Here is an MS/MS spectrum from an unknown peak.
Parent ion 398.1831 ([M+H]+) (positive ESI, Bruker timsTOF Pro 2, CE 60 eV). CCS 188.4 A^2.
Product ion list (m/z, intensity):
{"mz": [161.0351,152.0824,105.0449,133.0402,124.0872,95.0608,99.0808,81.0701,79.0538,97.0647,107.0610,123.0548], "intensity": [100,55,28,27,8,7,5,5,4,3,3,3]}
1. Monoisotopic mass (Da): 397.1750
2. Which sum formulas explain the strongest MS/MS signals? 161.0351 C8H5N2O2+; 152.0824 C7H10N3O+; 105.0449 C6H5N2+
3. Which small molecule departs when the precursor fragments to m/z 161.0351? C12H19N3O2
4. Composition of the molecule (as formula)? C20H23N5O4
5. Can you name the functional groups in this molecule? lactam; benzene ring; imidazole
6. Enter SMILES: O=C1CCC(c2noc(-c3cccc4[nH]c(=O)[nH]c34)n2)CN1CC1CCOCC1
7. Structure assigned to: 4-(3-{1-[(oxan-4-yl)methyl]-6-oxopiperidin-3-yl}-1,2,4-oxadiazol-5-yl)-2,3-dihydro-1H-1,3-benzodiazol-2-one
